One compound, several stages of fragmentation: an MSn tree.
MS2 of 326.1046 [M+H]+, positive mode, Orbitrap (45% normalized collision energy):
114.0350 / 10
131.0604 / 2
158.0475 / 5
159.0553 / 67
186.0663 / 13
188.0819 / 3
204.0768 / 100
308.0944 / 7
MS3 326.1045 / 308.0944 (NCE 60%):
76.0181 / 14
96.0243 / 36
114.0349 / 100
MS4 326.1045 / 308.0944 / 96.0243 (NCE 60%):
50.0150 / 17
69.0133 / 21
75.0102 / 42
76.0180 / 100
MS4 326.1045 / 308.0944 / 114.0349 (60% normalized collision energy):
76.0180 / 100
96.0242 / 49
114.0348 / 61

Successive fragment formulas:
C16H13FN5O2+, minus H2O gives C16H11FN5O+, minus C11H8N4O gives C5H3FN+
formula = C16H12FN5O2
smiles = Cc1cc(Oc2cncnc2)cc(C(=O)Nc2ccc(F)cn2)n1
name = Auglurant
